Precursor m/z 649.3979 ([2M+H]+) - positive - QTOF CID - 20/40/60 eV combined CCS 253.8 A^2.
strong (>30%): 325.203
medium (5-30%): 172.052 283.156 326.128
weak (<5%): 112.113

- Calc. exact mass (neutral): 324.1950
- Chemical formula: C19H24N4O
- What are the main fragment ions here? 325.203 C19H25N4O+; 283.156 C16H19N4O+; 172.052 C9H6N3O+; 112.113 C7H14N+
- What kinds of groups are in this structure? amide; benzene ring; piperidine
- Structure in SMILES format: n1cncn1-c1cccc(C(=O)N2CCCC(C)(C)C2CC=C)c1
